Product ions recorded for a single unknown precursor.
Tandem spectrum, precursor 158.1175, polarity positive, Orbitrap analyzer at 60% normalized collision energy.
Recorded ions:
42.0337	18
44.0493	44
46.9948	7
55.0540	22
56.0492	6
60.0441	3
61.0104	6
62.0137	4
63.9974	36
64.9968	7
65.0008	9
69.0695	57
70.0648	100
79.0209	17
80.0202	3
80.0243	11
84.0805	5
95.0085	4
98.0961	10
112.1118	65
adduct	[M+H]+
formula	C8H15NO2
smiles	CC1CCN(CC(=O)O)CC1
